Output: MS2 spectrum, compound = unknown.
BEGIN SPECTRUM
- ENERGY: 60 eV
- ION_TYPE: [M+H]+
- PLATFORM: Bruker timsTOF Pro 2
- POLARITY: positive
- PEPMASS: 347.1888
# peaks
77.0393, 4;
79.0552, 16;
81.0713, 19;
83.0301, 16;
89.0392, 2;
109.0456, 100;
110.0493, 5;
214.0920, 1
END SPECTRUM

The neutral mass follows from [M+H]+ as 347.1888 - 1.0073 = 346.1815 Da.
Of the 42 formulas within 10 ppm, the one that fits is C18H23FN4O2 (+2.9 ppm, RDBE 9).
Can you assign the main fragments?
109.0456 C7H6F+, loss of C11H18N4O2; fluorobenzyl
81.0713 C6H9+, loss of C12H15FN4O2
Suggested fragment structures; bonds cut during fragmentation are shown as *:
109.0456 *Cc1ccccc1F
81.0713 *CCC1(*)CCC1
Structure: n1nc(NC(=O)C2(CCOC)CCC2)c(C)n1Cc1ccccc1F (C18H23FN4O2).
